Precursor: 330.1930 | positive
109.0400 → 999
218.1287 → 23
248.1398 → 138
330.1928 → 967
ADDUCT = [M+H]+
NEUTRAL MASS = 329.1852
CANDIDATE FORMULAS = C9H25ClFN9O (+0.8 ppm), C11H29Cl2N7 (-1.3 ppm), C17H23N5O2 (+1.7 ppm), C12H29FN3O4P (-6.8 ppm), C12H21F2N9 (-9.3 ppm); 26 CHNOPSFCl formulas within 10 ppm
FORMULA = C17H23N5O2
PRECURSOR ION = C17H24N5O2+
FRAGMENTS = 248.1398 C13H18N3O2+, 109.0400 C5H5N2O+
SMILES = CC(C)c1noc(C23CCCC2CN(C(=O)c2cnn(C)c2)C3)n1
INSTRUMENT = Bruker timsTOF Pro 2
COLLISION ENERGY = 20 eV
CCS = 176.9
